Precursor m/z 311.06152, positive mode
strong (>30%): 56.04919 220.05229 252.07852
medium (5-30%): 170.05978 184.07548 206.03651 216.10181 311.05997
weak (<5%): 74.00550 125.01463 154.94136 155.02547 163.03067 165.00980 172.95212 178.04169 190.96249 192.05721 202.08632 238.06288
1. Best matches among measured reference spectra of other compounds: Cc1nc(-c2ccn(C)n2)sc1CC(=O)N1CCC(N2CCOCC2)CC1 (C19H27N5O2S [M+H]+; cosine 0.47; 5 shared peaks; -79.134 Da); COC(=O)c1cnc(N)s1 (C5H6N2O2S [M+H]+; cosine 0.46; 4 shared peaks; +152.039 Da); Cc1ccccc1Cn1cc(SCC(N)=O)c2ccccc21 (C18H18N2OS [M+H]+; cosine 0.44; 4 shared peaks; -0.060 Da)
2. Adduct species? [M+H]+
3. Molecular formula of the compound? C14H15ClN2O2S
4. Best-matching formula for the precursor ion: C14H16ClN2O2S+
5. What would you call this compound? methyl 4-(2-chlorophenyl)-1,6-dimethyl-2-thioxo-1,2,3,4-tetrahydro-5-pyrimidinecarboxylate
6. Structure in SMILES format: COC(=O)C1=C(C)N(C)C(=S)NC1c1ccccc1Cl
7. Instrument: Orbitrap ID-X
8. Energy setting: 30% (normalized)
